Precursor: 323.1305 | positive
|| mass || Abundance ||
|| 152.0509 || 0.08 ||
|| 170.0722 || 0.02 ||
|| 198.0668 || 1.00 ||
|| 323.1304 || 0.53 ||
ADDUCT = [M+H]+
CANDIDATE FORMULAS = C18H15FN4O (+0.7 ppm), C15H16F2N4O2 (-2.8 ppm), C10H19F5N4S (-5.7 ppm), C11H20FN4O4P (+8.1 ppm), C13H22O9 (-9.8 ppm); 52 CHNOPSFCl formulas within 10 ppm
FORMULA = C18H15FN4O
FRAGMENTS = 198.0668 C11H8N3O+, 152.0509 C8H7FNO+
GROUPS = amide, aniline nitrogen, benzene ring, aryl fluoride
SMILES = CN(C(=O)c1cccc(Nc2cnccn2)c1)c1ccc(F)cc1
INSTRUMENT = Bruker timsTOF Pro 2
COLLISION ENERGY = 20 eV
CCS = 174.4
